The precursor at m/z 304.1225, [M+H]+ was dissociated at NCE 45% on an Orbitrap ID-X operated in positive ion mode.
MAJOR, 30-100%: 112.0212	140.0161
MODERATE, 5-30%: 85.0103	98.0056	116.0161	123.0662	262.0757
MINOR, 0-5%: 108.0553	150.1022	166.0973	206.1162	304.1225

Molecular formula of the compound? C14H17N5OS. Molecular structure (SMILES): o1nc(-c2cn(C)nc2C(C)C)nc1CCc1cscn1.
